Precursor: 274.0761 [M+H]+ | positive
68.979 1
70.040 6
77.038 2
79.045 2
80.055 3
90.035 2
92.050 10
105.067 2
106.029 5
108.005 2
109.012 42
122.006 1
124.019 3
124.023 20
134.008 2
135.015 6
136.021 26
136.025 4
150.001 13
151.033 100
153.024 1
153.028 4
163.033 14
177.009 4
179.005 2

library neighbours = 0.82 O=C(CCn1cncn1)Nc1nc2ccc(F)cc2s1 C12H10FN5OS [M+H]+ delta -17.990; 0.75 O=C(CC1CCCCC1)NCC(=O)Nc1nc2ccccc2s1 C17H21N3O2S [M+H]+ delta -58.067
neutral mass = 273.0684
formula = C12H11N5OS
precursor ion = C12H12N5OS+
fragments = 163.033 C8H7N2S+, 151.033 C7H7N2S+, 136.021 C7H6NS+, 135.015 C7H5NS+, 70.040 C2H4N3+
name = N-(1,3-benzothiazol-2-yl)-3-(1H-1,2,4-triazol-1-yl)propanamide
smiles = O=C(CCn1cncn1)Nc1nc2ccccc2s1
instrument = Bruker timsTOF Pro 2
collision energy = 60 eV
ccs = 157.6
